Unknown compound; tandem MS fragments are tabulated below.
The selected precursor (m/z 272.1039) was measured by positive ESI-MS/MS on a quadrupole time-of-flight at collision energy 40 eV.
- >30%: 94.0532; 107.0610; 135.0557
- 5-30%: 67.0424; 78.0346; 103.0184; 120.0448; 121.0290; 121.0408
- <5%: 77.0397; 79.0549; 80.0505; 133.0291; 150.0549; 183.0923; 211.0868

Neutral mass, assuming [M+H]+: 272.1039 - 1.0073 = 271.0966 Da.
Mass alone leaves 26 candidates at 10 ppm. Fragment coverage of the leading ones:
C11H14FN3O4 -0.8 ppm, 100%
C14H13N3O3 +3.4 ppm, 100%
C9H14ClN7O +6.6 ppm, 99%
C8H14N7O2P +7.2 ppm, 100%
Coverage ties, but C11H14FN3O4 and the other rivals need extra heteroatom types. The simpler C14H13N3O3 is right (+3.4 ppm; RDBE 10).
Subformula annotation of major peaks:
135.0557 C7H7N2O+, loss of C7H7NO2
107.0610 C6H7N2+, loss of C8H7NO3
103.0184 C7H3O+, loss of C7H11N3O2
94.0532 C5H6N2+, loss of C9H8NO3
78.0346 C5H4N+, loss of C9H10N2O3
Compound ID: 4-{[(pyridin-2-yl)carbamoyl]methoxy}benzamide; molecular formula C14H13N3O3; SMILES NC(=O)c1ccc(OCC(=O)Nc2ccccn2)cc1
